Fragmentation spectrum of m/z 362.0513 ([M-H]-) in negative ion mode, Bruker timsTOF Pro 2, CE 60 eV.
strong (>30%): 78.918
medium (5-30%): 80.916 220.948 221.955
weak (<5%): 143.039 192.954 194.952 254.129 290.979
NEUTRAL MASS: 363.0582
FORMULA: C16H18BrN3O2
FRAGMENTS: 290.979 C12H8BrN2O2-, 254.129 C15H16N3O-, 221.955 C9H5BrNO-, 220.948 C9H4BrNO-, 192.954 C8H4BrN-, 78.918 Br-
SMILES: CNC1CCCN(C(=O)c2cc(=O)c3cc(Br)ccc3[nH]2)C1
NAME: 6-bromo-2-[3-(methylamino)piperidine-1-carbonyl]-1,4-dihydroquinolin-4-one
